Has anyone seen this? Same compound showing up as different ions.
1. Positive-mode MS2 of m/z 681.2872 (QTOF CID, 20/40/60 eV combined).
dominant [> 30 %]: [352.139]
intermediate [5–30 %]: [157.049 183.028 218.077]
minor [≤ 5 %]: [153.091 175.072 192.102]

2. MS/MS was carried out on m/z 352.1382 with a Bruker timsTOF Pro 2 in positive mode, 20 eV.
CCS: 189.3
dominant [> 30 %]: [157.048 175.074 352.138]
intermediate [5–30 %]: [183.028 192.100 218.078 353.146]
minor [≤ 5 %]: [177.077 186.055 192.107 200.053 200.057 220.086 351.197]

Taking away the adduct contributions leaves 329.1490 from 681.2872 as [2M+Na]+, 329.1490 from 352.1382 as [M+Na]+.
1. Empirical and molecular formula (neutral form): C16H19N5O3
2. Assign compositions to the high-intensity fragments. from the [2M+Na]+ precursor, 352.139 C16H19N5NaO3+, 157.049 C6H6N4Na+
3. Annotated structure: CCc1ccc(C(COC)NC(=O)Nc2nnc3ccccn23)o1
